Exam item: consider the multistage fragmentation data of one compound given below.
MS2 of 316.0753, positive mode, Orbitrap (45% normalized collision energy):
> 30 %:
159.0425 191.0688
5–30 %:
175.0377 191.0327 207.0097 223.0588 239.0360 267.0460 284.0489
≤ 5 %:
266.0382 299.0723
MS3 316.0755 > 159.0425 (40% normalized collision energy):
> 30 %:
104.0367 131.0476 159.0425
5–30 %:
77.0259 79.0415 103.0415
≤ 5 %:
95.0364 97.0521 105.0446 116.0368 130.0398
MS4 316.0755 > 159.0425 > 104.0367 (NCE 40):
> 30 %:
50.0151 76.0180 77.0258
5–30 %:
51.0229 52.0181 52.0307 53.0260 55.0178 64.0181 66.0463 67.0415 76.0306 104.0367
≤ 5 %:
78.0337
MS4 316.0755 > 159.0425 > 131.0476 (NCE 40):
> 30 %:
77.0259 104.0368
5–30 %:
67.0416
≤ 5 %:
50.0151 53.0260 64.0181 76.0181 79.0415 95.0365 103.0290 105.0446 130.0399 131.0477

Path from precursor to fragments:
C15H14N3O3S+ -(C7H9O2S)-> C8H5N3O+ -(C2HNO)-> C6H4N2+
C15H14N3O3S+ -(C7H9O2S)-> C8H5N3O+ -(CO)-> C7H5N3+
ADDUCT	[M+H]+
FORMULA	C15H13N3O3S
SMILES	COC(=O)Nc1nc2ccc([S+]([O-])c3ccccc3)cc2[nH]1
